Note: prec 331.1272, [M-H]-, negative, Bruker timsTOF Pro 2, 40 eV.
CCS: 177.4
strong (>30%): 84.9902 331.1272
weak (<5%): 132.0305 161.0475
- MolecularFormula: C15H19F3N2O3
- Can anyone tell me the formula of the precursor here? C15H18F3N2O3-
- Which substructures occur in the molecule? carboxylic acid; secondary amine; tertiary amine; benzene ring; pyrrolidine; trifluoromethyl
- Annotation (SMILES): CC1(NCC(=O)O)CCN(Cc2ccc(OC(F)(F)F)cc2)C1
